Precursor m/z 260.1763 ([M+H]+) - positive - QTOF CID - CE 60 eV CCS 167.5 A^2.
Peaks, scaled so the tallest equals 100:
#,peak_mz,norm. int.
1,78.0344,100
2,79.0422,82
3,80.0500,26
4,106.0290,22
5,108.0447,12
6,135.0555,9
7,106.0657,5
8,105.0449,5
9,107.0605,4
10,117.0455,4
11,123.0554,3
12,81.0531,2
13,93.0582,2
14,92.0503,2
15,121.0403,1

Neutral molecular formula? C15H21N3O. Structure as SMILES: CCC(CC)CN(CCC#N)C(=O)c1cccnc1.
